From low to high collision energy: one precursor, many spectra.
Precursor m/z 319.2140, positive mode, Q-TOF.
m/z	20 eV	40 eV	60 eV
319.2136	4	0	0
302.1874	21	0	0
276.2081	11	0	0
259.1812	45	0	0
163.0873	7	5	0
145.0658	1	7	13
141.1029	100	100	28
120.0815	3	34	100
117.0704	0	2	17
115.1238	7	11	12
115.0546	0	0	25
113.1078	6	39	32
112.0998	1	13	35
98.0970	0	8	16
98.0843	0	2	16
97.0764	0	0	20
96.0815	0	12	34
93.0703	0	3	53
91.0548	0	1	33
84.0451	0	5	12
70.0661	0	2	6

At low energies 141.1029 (C7H13N2O+) dominates the spectrum; 120.0815 (C8H10N+) does so at high energies.
1. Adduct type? [M+H]+
2. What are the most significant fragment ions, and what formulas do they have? 302.1874 C17H24N3O2+; 276.2081 C16H26N3O+; 259.1812 C16H23N2O+; 145.0658 C10H9O+; 141.1029 C7H13N2O+; 120.0815 C8H10N+; 117.0704 C9H9+; 115.1238 C6H15N2+
3. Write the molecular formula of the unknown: C17H26N4O2
4. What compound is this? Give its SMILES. Cc1cccc(C(CC(=O)N2CC(C)NC(C)C2)NC(N)=O)c1
5. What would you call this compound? [3-(3,5-dimethylpiperazin-1-yl)-1-(3-methylphenyl)-3-oxopropyl]urea
